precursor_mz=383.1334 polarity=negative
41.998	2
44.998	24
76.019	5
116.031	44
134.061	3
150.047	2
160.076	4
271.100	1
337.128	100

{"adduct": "[M+HCOO]-", "neutral_mass": "338.1354", "formula": "C16H17F3N4O", "smiles": "Cc1cccc(C(=O)NCc2nnc3n2CCC(C(F)(F)F)C3)c1", "instrument": "Orbitrap ID-X", "collision_energy": "NCE 15/20/60 merged"}
